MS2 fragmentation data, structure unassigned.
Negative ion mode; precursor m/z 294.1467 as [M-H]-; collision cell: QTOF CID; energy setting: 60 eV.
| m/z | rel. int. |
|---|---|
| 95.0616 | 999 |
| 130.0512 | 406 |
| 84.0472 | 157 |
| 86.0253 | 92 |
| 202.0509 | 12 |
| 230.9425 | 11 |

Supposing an [M-H]- ion, M works out to 294.1467 + 1.0073 = 295.1540 Da.
Against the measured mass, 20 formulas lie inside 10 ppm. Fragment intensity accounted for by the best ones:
C11H22FN3O5 -1.3 ppm, 99%
C14H21N3O4 +2.6 ppm, 99%
C12H26NO5P -3.0 ppm, 99%
Tie-break: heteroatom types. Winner C14H21N3O4 (+2.6 ppm, RDBE 6); runner-up C11H22FN3O5 needs more element kinds.
Peak-by-peak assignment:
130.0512 C5H8NO3-, loss of C9H12N2O
95.0616 C5H7N2-, loss of C9H13NO4
86.0253 C3H4NO2-, loss of C11H16N2O2
84.0472 C4H6NO-, loss of C10H14N2O3
These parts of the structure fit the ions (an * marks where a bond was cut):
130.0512 *N1CCOC(C(=O)O)C1
95.0616 *n1nc(C)cc1C
84.0472 *C1CN(*)CCO1
Best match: Cc1cc(C)n(C(C)CC(=O)N2CCOC(C(=O)O)C2)n1 [C14H21N3O4]
